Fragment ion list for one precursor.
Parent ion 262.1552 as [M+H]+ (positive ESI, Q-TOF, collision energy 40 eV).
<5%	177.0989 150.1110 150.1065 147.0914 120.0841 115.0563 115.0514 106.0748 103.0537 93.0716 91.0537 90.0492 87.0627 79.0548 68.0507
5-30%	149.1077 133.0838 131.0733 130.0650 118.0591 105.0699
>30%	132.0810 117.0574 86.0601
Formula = C14H19N3O2
Smiles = O=C(NCc1ccc2c(c1)CNC2)C1COCCN1
